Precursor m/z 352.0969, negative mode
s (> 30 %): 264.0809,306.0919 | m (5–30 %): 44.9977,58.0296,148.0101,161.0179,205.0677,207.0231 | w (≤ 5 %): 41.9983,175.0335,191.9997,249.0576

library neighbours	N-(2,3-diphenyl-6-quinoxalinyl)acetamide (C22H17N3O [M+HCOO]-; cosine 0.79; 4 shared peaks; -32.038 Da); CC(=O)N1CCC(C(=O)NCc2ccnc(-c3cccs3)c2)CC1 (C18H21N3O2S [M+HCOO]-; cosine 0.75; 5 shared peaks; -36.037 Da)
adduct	[M+HCOO]-
formula	C14H17N3O3S
precursor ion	C15H18N3O5S-
rdbe	8
smiles	COC(=O)c1cnc(NCCCNC(C)=O)c2ccsc12
instrument	Orbitrap ID-X, MSn scans merged into one pseudo-MS2
collision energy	stepped or merged NCE 15/20/40/60
